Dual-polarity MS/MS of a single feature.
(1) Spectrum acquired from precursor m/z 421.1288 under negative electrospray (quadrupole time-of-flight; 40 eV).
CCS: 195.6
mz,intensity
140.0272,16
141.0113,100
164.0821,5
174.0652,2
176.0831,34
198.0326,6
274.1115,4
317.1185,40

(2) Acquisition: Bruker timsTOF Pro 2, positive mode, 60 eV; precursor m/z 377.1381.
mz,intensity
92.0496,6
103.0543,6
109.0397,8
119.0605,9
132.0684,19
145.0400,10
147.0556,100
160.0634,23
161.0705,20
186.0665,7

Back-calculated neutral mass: 376.1306 from 421.1288 as [M+HCOO]-; 376.1308 from 377.1381 as [M+H]+.
- Based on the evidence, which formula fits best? C18H21ClN4O3
- Annotated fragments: from the [M+HCOO]- precursor, 317.1185 C16H18ClN4O-, 198.0326 C9H9ClNO2-, 176.0831 C9H10N3O-, 141.0113 C7H6ClO-, 140.0272 C7H7ClN-
- What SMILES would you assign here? Cc1cc(Cl)ccc1OCC(=O)NCC1CCn2ncc(C(N)=O)c2C1
